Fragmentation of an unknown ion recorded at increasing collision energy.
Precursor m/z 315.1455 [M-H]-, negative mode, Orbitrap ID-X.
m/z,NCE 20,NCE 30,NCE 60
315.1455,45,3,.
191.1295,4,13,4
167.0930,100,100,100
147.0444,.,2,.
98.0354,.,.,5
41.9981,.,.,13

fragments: 167.0930 C7H11N4O-; 41.9981 CNO-
formula: C16H20N4O3
smiles: Cc1ccc(CC(=O)N2CCCC(c3n[nH]c(=O)[nH]3)C2)cc1O
